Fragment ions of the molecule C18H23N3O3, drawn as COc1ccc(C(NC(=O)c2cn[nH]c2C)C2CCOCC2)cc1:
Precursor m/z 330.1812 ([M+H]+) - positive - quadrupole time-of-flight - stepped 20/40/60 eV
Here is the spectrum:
- large: 121.0656 [C8H9O+]; 159.0813 [C11H11O+]; 161.0968 [C11H13O+]; 187.1129 [C13H15O+]; 205.1228 [C13H17O2+]
- medium: 83.0610 [C4H7N2+]; 91.0550 [C7H7+]; 109.0408 [C5H5N2O+]; 127.0550 [C10H7+]; 131.0491 [C9H7O+]; 144.0576 [C8H6N3+]; 146.0725 [C8H8N3+]; 158.0733 [C9H8N3+]; 172.0902; 175.1126 [C12H15O+]; 330.1813 [C18H24N3O3+]
